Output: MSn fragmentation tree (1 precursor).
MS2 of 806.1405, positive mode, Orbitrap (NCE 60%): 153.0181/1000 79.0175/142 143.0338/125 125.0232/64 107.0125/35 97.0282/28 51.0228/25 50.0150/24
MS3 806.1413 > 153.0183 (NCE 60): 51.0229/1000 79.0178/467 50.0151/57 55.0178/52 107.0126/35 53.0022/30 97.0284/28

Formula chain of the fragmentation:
C34H32NO22+ -(C27H27NO18)-> C7H5O4+
- Anyone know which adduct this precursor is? [M+NH4]+
- Identify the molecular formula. C34H28O22
- SMILES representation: C1(OC(=O)c2cc(O)c(O)c(O)c2)C(COC(=O)c2cc(O)c(O)c(O)c2)OC(OC(=O)c2cc(O)c(O)c(O)c2)C(OC(=O)c2cc(O)c(O)c(O)c2)C1O
- Identity: 1,2,4,6-tetragalloylglucose
- Known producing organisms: Punica granatum, Phyllanthus niruri, Phyllanthus emblica
